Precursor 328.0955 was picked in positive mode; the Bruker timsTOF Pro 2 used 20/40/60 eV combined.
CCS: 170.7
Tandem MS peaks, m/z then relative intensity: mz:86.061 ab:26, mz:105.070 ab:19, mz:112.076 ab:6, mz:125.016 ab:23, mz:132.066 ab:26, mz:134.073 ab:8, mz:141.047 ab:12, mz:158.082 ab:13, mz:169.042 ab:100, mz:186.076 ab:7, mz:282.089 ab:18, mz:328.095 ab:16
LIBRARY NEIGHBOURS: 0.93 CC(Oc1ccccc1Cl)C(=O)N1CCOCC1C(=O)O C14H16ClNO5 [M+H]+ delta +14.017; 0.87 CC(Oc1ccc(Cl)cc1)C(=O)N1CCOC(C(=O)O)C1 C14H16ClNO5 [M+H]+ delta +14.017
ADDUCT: [M+H]+
CANDIDATE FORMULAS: C15H18ClNO5 (+2.7 ppm), C12H20F2NO3PS (+3.9 ppm), C10H18FN3O6S (-5.5 ppm), C6H17ClF3N7OS (+8.0 ppm); 65 CHNOPSFCl formulas within 10 ppm
FORMULA: C15H18ClNO5
FRAGMENTS: 282.089 C14H17ClNO3+, 169.042 C9H10ClO+, 158.082 C7H12NO3+, 141.047 C8H10Cl+, 132.066 C5H10NO3+, 125.016 C7H6Cl+, 105.070 C8H9+, 86.061 C4H8NO+
SMILES: Cc1ccc(Cl)c(OC(C)C(=O)N2CCOCC2C(=O)O)c1
